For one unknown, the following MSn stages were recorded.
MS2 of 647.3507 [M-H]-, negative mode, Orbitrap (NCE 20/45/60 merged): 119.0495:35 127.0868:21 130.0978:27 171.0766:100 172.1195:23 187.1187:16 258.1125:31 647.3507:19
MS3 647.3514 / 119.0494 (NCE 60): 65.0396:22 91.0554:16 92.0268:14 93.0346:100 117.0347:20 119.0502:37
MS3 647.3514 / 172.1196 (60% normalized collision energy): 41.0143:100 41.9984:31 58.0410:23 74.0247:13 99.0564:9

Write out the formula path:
C30H47N8O8-, minus C22H40N8O7 gives C8H7O-
C30H47N8O8-, minus C24H33N3O7 gives C6H14N5O-
- What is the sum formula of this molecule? C30H48N8O8
- Is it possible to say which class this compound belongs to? Organic Polymers / Polypeptides
- Inferred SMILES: CC(C)CC(NC(=O)C(Cc1ccc(O)cc1)NC(=O)C(N)CCCN=C(N)N)C(=O)N1CCCC1C(=O)NC(C(=O)O)C(C)O
- What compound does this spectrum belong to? proctolin
